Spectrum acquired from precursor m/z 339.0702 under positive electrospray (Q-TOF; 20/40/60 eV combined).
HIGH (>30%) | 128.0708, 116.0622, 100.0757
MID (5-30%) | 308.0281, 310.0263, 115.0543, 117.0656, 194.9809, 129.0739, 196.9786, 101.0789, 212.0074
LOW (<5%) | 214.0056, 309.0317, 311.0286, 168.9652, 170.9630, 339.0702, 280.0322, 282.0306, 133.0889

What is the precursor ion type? [M+H]+. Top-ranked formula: C15H19BrN2O2. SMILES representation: CNC(=O)CCCC(=O)NC1CC1c1ccc(Br)cc1.
